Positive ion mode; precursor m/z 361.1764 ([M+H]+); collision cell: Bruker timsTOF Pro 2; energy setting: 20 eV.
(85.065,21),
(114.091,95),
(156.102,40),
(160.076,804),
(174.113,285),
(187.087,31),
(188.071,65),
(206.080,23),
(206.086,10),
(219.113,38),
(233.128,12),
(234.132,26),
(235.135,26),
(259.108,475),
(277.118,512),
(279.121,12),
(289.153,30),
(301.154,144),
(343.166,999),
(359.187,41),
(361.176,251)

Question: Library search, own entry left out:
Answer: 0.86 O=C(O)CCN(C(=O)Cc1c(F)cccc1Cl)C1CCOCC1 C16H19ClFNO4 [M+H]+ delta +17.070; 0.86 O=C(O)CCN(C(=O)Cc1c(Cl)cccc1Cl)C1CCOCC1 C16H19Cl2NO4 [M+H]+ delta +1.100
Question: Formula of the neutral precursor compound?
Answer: C19H24N2O5
Question: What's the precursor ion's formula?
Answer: C19H25N2O5+
Question: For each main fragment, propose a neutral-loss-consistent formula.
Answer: 343.166 C19H23N2O4+; 277.118 C14H17N2O4+; 259.108 C14H15N2O3+; 174.113 C8H16NO3+; 160.076 C10H10NO+
Question: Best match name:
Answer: 3-[1-(1-methyl-2-oxo-1,2,3,4-tetrahydroquinolin-4-yl)-N-(oxan-4-yl)formamido]propanoic acid
Question: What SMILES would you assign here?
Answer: C1CC(N(CCC(=O)O)C(=O)C2CC(=O)N(C)c3ccccc32)CCO1
